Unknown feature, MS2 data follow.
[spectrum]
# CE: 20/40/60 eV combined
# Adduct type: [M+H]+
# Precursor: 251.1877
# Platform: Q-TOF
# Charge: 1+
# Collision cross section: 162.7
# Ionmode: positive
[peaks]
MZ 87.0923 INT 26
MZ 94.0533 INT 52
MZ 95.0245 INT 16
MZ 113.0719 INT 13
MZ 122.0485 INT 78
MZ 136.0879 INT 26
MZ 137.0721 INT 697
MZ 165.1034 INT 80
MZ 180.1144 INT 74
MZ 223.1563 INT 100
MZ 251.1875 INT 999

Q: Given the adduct [M+H]+, what is the neutral mass? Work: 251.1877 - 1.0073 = 250.1804 Da.
Mass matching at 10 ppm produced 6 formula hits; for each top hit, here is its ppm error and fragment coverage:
C10H23FN4O2 -0.3 ppm, 2%
C11H27N2O2P -2.4 ppm, 2%
C12H27ClN2O -3.1 ppm, 2%
C13H22N4O +4.2 ppm, 100%
C12H26O5 +9.6 ppm, 9%
The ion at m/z 137.0721 discriminates the candidates: C13H22N4O gives C7H9N2O+, while C12H26O5 offers no subformula.
With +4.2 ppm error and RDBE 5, C13H22N4O fits the fragments better than the alternatives.
Assign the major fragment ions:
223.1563 C11H19N4O+, loss of ethylene (C2H4)
180.1144 C9H14N3O+, loss of C4H9N
165.1034 C9H13N2O+, loss of C4H10N2
137.0721 C7H9N2O+, loss of C6H14N2
122.0485 C6H6N2O+, loss of C7H17N2
94.0533 C5H6N2+, loss of C8H17N2O
Which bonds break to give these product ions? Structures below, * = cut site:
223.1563 *n1nc(C(C)C)cc1C(=O)N1CCNCC1
180.1144 *N(*)C(=O)c1cc(C(C)C)nn1CC
165.1034 *C(=O)c1cc(C(C)C)nn1CC
137.0721 *C(=O)c1cc(C(C)C)nn1*
Formula C13H22N4O - structure CCn1nc(C(C)C)cc1C(=O)N1CCNCC1.
